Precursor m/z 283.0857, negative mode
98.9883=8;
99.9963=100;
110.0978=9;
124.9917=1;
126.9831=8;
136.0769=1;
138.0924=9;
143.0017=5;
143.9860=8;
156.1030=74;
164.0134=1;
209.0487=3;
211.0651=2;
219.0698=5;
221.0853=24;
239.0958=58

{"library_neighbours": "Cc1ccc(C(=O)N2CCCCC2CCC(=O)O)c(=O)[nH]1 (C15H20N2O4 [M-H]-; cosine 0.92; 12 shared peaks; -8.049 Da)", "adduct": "[M-H]-", "formula": "C13H17ClN2O3", "smiles": "O=C(O)CCC1CCCCN1C(=O)c1cc(Cl)c[nH]1", "instrument": "Bruker timsTOF Pro 2", "collision_energy": "40 eV", "ccs": "164.5"}
